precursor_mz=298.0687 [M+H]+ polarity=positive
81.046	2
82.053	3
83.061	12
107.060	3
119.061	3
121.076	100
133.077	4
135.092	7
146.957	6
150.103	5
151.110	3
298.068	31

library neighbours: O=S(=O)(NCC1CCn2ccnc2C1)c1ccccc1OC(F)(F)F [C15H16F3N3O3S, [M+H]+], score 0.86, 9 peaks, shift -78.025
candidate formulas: C9H16FN3O3S2 (-1.0 ppm), C12H15N3O2S2 (+2.9 ppm), C7H7F4N7O2 (+5.7 ppm), C12H10ClF2N5 (+7.2 ppm), C8H13ClFN5O4 (-8.7 ppm); 50 CHNOPSFCl formulas within 10 ppm
formula: C12H15N3O2S2
smiles: O=S(=O)(NCC1CCn2ccnc2C1)c1cccs1
instrument: Bruker timsTOF Pro 2
collision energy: 40 eV
ccs: 160.8
